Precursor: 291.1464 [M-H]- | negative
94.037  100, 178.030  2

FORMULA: C14H20N4O3
PRECURSOR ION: C14H19N4O3-
SMILES: Nc1nccnc1C(=O)NCC(C(=O)O)C1CCCCC1
INSTRUMENT: Bruker timsTOF Pro 2
COLLISION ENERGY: 60 eV
CCS: 243.6
